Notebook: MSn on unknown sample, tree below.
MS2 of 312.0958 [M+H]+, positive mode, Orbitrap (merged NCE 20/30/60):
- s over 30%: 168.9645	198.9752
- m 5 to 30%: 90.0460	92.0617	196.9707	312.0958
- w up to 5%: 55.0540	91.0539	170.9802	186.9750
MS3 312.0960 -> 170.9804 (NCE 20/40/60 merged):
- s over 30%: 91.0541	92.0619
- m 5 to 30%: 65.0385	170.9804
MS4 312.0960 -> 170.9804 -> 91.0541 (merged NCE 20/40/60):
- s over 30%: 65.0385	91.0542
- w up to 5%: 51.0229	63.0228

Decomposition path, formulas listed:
C15H23BrNO+ -(C8H15NO)-> C7H8Br+ -(BrH)-> C7H7+
- Deduce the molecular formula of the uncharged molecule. C15H22BrNO
- Inferred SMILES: COc1ccc(Br)cc1CNC1CCCCC1C
